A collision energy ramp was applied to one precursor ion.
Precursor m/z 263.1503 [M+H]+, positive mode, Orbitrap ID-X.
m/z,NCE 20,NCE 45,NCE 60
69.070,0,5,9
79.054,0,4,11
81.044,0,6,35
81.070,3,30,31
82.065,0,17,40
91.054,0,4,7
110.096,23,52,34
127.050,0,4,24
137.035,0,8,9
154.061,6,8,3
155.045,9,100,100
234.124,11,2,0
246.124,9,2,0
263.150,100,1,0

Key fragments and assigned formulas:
234.124 C12H16N3O2+; 110.096 C7H12N+; 82.065 C5H8N+; 81.070 C6H9+; 81.044 C4H5N2+; 79.054 C6H7+
Deduce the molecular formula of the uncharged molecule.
C13H18N4O2
Molecular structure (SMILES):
Cn1cc(C(=O)NC2CCNC23CCC3)ncc1=O
